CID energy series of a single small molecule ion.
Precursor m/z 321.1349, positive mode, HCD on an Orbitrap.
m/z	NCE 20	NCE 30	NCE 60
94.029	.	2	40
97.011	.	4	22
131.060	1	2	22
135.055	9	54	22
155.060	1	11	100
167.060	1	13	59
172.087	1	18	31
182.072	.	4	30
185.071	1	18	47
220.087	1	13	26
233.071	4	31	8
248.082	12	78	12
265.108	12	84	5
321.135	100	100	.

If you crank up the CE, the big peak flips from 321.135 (C18H17N4O2+) to 155.060 (C10H7N2+).
{"adduct": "[M+H]+", "fragments": "265.108 C15H13N4O+, 248.082 C15H10N3O+, 233.071 C15H9N2O+, 220.087 C14H10N3+, 182.072 C11H8N3+, 172.087 C10H10N3+, 167.060 C11H7N2+, 155.060 C10H7N2+", "formula": "C18H16N4O2", "smiles": "CCC(=O)N1N=C(c2ccco2)CC1c1ccc2nccnc2c1"}
